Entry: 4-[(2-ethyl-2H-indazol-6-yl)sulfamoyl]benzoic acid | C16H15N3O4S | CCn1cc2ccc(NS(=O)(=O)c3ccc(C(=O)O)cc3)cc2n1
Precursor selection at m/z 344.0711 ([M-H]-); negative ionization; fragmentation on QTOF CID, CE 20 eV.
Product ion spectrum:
30-100% | 344.071	280.109
5-30% | 141.002	236.120	272.050
0-5% | 139.994
